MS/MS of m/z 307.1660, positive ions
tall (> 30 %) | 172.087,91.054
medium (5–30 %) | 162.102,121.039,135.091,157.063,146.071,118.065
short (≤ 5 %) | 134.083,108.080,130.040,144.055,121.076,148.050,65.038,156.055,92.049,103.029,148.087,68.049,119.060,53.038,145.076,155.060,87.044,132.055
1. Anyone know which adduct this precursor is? [M+H]+
2. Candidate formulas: C17H18N6 (-1.9 ppm), C16H22N2O4 (+2.5 ppm), C19H21F3 (-2.7 ppm), C14H24F2N2OS (+3.2 ppm), C14H27FN2S2 (-4.1 ppm); 11 CHNOPSFCl formulas within 5 ppm
3. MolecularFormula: C17H18N6
4. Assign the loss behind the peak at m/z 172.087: C7H9N3
5. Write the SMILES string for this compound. N#Cc1ccnc(N2CCN(c3cc(C4CC4)ncn3)CC2)c1
6. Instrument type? Orbitrap ID-X
7. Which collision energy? NCE 60
